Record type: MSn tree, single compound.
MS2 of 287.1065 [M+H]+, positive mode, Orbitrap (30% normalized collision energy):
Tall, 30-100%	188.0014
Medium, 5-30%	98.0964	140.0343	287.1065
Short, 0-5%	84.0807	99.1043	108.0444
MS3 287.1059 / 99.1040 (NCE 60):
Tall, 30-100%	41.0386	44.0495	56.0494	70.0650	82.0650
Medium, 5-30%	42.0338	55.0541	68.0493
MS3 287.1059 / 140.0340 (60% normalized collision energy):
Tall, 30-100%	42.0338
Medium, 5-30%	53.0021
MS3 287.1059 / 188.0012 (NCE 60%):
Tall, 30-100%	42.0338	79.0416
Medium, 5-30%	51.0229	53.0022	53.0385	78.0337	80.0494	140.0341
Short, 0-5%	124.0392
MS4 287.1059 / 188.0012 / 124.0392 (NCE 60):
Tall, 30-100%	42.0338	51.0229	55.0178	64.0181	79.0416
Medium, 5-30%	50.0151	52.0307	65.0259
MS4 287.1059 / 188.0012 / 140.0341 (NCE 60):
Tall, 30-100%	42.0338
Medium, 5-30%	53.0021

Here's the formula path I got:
C12H19N2O4S+, minus C6H6NO4S gives C6H13N+
C12H19N2O4S+, minus C6H13N gives C6H6NO4S+, minus O2S gives C6H6NO2+
C12H19N2O4S+, minus C6H13N gives C6H6NO4S+, minus OS gives C6H6NO3+
Q: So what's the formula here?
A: C12H18N2O4S
Q: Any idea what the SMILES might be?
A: CC1CCCN(S(=O)(=O)c2cc(C(=O)O)n(C)c2)C1
Q: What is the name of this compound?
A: 1-METHYL-4-[(3-METHYLPIPERIDIN-1-YL)SULFONYL]-1H-PYRROLE-2-CARBOXYLIC ACID
